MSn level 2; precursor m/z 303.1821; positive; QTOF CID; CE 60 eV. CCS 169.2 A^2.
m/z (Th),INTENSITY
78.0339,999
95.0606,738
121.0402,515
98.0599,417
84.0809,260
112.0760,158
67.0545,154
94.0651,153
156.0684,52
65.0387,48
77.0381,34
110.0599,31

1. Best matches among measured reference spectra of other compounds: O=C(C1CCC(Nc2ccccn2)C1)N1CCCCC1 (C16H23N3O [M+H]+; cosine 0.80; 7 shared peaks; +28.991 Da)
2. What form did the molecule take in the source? [M+H]+
3. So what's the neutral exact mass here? 302.1743
4. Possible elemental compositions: C9H22N10S (-0.5 ppm), C16H22N4O2 (+1.8 ppm), C13H23FN4O3 (-2.0 ppm), C14H21F3N4 (+9.9 ppm); 16 CHNOPSFCl formulas within 10 ppm
5. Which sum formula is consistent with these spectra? C16H22N4O2
6. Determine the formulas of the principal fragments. 121.0402 C6H5N2O+, 98.0599 C5H8NO+, 95.0606 C5H7N2+, 84.0809 C5H10N+, 78.0339 C5H4N+
7. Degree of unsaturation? 8
8. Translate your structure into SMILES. O=C(Nc1ccccn1)C1CCN(C(=O)N2CCCC2)CC1
